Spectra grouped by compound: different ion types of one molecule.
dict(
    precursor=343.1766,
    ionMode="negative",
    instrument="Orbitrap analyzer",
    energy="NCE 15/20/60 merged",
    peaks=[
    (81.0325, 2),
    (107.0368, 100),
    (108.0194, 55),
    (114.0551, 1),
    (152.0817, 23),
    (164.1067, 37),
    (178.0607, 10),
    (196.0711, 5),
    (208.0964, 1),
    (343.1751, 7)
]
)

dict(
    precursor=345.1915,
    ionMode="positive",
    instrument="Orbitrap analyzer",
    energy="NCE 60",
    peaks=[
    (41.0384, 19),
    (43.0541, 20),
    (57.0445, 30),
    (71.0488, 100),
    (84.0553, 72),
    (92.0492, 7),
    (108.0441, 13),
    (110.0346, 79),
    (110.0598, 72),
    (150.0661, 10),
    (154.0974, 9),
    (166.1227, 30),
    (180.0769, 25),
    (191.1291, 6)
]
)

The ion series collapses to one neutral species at 344.1839 from 343.1766 as [M-H]-, 344.1842 from 345.1915 as [M+H]+.
Question: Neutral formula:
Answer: C18H24N4O3
Question: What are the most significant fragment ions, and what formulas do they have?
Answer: from the [M+H]+ precursor, 166.1227 C10H16NO+; 110.0598 C6H8NO+; 110.0346 C4H4N3O+; 84.0553 C3H6N3+; 71.0488 C4H7O+
Question: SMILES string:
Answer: CCCCOc1ccc(NC(=O)Nc2cnn(C3CCOC3)c2)cc1
